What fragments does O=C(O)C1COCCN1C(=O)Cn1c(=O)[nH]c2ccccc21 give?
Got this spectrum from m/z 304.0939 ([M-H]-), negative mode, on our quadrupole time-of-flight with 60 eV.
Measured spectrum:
s, > 30 % | 117.046 [C7H5N2-]; 132.033 [C7H4N2O-]; 145.041 [C8H5N2O-]
m, 5–30 % | 147.055 [C8H7N2O-]
CCS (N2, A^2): 170.5
